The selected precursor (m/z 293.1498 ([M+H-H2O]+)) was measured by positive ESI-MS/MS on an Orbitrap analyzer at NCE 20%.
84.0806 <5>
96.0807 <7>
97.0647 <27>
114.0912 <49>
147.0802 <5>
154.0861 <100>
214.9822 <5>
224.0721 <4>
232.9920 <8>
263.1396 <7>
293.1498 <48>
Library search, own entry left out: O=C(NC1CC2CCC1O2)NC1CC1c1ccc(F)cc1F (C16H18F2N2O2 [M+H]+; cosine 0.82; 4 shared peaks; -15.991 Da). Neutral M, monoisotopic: 310.1529. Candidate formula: C15H22N2O5. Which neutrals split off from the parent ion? CH2O (formaldehyde) to 263.1396. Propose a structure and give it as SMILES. COc1ccc(NC(=O)NCC2(O)CCOCC2)c(OC)c1.
